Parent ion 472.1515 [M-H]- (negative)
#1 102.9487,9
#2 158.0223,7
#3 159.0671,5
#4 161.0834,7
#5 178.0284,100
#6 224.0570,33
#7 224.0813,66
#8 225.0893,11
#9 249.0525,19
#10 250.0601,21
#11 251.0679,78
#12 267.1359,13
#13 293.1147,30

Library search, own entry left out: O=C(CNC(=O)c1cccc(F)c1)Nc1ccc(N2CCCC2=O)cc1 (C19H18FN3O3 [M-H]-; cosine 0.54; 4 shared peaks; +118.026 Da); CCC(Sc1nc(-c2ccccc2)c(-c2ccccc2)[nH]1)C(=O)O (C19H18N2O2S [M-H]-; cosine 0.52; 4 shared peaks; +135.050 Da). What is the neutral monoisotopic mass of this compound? 473.1587. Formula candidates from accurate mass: C22H19F4N7O (+0.1 ppm), C24H23ClF3N5 (-1.3 ppm), C18H26F2N7O2PS (+2.8 ppm), C26H26ClF2NO3 (+3.9 ppm); 138 CHNOPSFCl formulas within 5 ppm. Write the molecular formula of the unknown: C22H19F4N7O. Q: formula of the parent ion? C22H18F4N7O-. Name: AD80. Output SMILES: Nc1ncnc2c1c(-c1ccc(NC(=O)Nc3cc(C(F)(F)F)ccc3F)cc1)nn2C(C)C. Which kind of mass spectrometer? Orbitrap ID-X. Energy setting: NCE 60.
